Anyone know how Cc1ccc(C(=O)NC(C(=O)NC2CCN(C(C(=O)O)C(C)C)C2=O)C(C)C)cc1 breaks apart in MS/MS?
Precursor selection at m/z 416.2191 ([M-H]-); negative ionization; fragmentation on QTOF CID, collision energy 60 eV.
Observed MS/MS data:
above 30% of base peak: [91.056 [C7H7-] / 130.067 [C9H8N-] / 134.061 [C8H8NO-] / 233.130 [C13H17N2O2-]]
5-30%: [129.057 [C6H9O3-] / 145.054 [C9H7NO-] / 172.065 [C10H8N2O-] / 172.113 [C12H14N-] / 174.058 [C10H8NO2-] / 190.074 / 190.124 [C12H16NO-] / 216.100]
CCS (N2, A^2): 202.4
